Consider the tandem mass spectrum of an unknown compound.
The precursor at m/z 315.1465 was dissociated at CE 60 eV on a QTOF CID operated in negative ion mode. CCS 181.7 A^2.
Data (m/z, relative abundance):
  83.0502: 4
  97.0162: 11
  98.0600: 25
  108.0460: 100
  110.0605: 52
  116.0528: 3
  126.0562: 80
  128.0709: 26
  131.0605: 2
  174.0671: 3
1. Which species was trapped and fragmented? [M-H]-
2. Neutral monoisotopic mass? 316.1535
3. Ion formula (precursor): C16H19N4O3-
4. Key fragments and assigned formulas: 128.0709 C6H10NO2-, 126.0562 C6H8NO2-, 110.0605 C6H8NO-, 108.0460 C6H6NO-, 98.0600 C5H8NO-
5. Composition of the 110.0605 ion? C6H8NO-
6. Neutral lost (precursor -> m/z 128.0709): C10H9N3O
7. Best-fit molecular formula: C16H20N4O3
8. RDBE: 9
9. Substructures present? amide; benzene ring
10. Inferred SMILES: Cc1ccc(-c2noc(NCC3(C(N)=O)CCOCC3)n2)cc1
